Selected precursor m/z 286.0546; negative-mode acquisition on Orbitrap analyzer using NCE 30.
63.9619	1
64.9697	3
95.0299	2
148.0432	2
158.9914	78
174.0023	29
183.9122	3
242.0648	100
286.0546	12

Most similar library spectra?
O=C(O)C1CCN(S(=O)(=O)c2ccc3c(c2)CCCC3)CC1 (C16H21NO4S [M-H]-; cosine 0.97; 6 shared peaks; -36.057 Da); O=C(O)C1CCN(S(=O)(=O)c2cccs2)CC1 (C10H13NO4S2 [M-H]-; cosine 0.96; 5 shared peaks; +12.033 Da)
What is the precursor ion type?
[M-H]-
Composition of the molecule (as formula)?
C12H14FNO4S
Top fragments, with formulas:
242.0648 C11H13FNO2S-
Functional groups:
carboxylic acid; sulfonamide; benzene ring; piperidine; aryl fluoride
Any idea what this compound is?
1-[(4-fluorophenyl)sulfonyl]-4-piperidinecarboxylic acid
Putative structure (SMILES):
O=C(O)C1CCN(S(=O)(=O)c2ccc(F)cc2)CC1
